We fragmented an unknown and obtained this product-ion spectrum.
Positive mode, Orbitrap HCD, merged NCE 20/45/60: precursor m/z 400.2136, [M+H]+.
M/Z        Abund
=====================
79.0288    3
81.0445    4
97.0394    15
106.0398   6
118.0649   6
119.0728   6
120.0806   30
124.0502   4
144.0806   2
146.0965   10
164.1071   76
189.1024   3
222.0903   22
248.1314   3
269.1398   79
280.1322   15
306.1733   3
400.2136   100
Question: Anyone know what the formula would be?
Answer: C24H25N5O
Question: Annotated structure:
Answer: Cc1cc(C)cc(Nc2c(-c3ccc(N4CCOCC4)cc3)nc3cnccn23)c1
Question: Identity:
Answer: N-(3,5-DIMETHYLPHENYL)-2-[4-(MORPHOLIN-4-YL)PHENYL]IMIDAZO[1,2-A]PYRAZIN-3-AMINE
